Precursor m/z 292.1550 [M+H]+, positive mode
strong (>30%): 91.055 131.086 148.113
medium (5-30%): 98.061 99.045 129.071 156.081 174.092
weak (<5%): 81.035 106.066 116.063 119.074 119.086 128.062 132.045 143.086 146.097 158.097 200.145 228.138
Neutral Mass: 291.1471
Formula: C16H21NO4
Groups: carboxylic acid; amide; alcohol; benzene ring
Smiles: CCC(CNC(=O)C1CC(O)C1)(C(=O)O)c1ccccc1
Instrument: Bruker timsTOF Pro 2
Collision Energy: 40 eV
Ccs: 165.4
